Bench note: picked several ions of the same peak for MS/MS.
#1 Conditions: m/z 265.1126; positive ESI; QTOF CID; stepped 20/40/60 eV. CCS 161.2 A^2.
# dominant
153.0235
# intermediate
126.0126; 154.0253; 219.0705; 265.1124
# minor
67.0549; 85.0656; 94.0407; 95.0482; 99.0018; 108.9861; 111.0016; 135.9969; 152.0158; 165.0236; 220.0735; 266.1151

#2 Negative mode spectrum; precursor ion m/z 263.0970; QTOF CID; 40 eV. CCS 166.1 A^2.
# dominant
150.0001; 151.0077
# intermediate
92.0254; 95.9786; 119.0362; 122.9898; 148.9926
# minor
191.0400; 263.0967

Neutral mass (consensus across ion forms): 264.1053 from 265.1126 as [M+H]+, 264.1043 from 263.0970 as [M-H]-
Q: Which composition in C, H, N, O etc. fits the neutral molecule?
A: C12H16N4OS
Q: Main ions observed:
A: from the [M+H]+ precursor, 219.0705 C10H11N4S+; 153.0235 C5H5N4S+; 95.0482 C6H7O+
Q: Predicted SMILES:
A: CCOC1CC(CSc2nc3ncncc3[nH]2)C1
